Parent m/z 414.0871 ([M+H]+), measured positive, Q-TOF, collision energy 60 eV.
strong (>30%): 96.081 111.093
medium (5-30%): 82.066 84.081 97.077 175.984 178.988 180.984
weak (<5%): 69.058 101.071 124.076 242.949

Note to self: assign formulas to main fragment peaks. 178.988 C7H3ClF3+, 111.093 C6H11N2+, 96.081 C6H10N+. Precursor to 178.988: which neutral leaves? C8H17N3O3S. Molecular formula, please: C15H19ClF3N3O3S. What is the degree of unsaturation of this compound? 6. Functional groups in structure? amide; tertiary amine; sulfonamide; benzene ring; piperidine; trifluoromethyl; aryl chloride. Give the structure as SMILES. CNC(=O)CN1CCC(NS(=O)(=O)c2ccc(Cl)cc2C(F)(F)F)CC1. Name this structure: 2-{4-[4-chloro-2-(trifluoromethyl)benzenesulfonamido]piperidin-1-yl}-N-methylacetamide.
